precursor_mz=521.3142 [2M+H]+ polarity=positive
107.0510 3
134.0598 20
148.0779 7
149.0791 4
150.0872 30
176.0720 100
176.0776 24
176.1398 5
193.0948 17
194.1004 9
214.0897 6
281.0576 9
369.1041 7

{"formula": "C15H20N2O2", "fragments": "214.0897 C13H12NO2+; 176.0720 C10H10NO2+; 148.0779 C9H10NO+", "rdbe": "7", "smiles": "CC(=O)Nc1cccc(C(=O)NC2(C)CCC2)c1C", "instrument": "Bruker timsTOF Pro 2", "collision_energy": "60 eV", "ccs": "223.0"}
